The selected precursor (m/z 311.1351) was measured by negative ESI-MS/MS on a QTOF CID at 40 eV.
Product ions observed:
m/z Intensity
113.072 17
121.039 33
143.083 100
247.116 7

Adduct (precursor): [M+HCOO]-. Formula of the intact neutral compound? C12H18N4O3. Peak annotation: 143.083 C6H11N2O2-; 121.039 C6H5N2O-; 113.072 C5H9N2O-. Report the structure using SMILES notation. CC1OCCN(C(=O)Cc2cnn(C)c2)C1C(N)=O.
